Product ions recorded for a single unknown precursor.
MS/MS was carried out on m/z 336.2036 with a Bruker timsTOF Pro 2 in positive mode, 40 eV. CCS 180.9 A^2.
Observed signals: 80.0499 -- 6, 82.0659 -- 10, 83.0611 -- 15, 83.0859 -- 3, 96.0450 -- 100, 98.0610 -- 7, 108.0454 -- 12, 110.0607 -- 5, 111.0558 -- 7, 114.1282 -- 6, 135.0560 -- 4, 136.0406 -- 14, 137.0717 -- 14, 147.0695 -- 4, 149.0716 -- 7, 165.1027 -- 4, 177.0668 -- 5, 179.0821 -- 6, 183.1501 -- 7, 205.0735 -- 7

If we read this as [M+H]+, the neutral should be 336.2036 - 1.0073 = 335.1963 Da.
Q: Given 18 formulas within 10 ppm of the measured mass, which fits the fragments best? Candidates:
C16H25N5O3 +1.7 ppm, 100%
C11H26ClN9O +4.3 ppm, 83%
C10H26N9O2P +4.8 ppm, 83%
Assigned: C16H25N5O3; ppm error +1.7; rings + double bonds 7.
Main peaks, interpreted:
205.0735 C9H9N4O2+, loss of C7H17NO
114.1282 C7H16N+, loss of C9H10N4O3
98.0610 C5H8NO+, loss of C11H18N4O2
96.0450 C5H6NO+, loss of C11H20N4O2
82.0659 C5H8N+, loss of C11H18N4O3
Substructure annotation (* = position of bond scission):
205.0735 *C(=O)c1nnn(Cc2cc(C)no2)c1C
114.1282 *CC(CC(C)C)N(*)C
98.0610 *Cc1cc(C)no1
96.0450 *Cc1cc(C)no1
So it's Cc1cc(Cn2nnc(C(=O)N(C)C(CO)CC(C)C)c2C)on1, which fits C16H25N5O3.
